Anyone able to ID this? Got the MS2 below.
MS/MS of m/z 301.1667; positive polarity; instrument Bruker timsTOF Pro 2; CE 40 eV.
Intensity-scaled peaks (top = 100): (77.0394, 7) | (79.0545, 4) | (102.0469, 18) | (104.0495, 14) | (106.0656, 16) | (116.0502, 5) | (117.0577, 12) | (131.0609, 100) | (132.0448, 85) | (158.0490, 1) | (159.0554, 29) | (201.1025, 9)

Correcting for [M+H]+, the parent compound comes out at 301.1667 - 1.0073 = 300.1594 Da.
25 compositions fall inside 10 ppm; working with C16H20N4O2 (+2.7 ppm; RDBE 9).
Fragment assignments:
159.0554 C9H7N2O+, loss of C7H14N2O
132.0448 C8H6NO+, loss of C8H15N3O
131.0609 C8H7N2+, loss of C8H14N2O2
106.0656 C7H8N+, loss of C9H13N3O2
104.0495 C7H6N+, loss of C9H15N3O2
Putative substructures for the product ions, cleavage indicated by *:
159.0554 *c1nc(C(*)c2ccccc2)no1
132.0448 *C(=O)NC(*)c1ccccc1
106.0656 *NC(*)c1ccccc1
104.0495 *NC(*)c1ccccc1
This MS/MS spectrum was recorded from CCCc1nc(C(NC(=O)NC2CC2)c2ccccc2)no1, which has the formula C16H20N4O2.
